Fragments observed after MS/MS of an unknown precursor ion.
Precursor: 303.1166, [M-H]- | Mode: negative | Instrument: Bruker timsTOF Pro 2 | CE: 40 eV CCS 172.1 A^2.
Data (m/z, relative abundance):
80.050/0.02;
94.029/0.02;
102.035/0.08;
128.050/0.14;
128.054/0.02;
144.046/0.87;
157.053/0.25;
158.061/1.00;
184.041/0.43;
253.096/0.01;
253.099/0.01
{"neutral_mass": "304.1223", "precursor_ion": "C16H16FN2O3-", "fragments": "184.041 C11H6NO2-, 158.061 C10H8NO-, 157.053 C10H7NO-, 144.046 C6H7FNO2-, 128.050 C9H6N-", "formula": "C16H17FN2O3", "rdbe": "9", "smiles": "O=C(Cn1ccc(=O)c2ccccc21)N1CC(F)CC1CO"}
